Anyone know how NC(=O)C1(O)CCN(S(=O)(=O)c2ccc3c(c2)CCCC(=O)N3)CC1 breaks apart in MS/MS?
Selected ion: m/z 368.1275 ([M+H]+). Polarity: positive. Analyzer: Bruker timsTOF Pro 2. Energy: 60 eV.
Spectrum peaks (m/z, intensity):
# m/e | rel. int.
160.076 | 27
148.076 | 27
133.065 | 34
132.081 | 67
118.066 | 100
117.059 | 58
115.055 | 40
105.071 | 41
CCS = 184.6
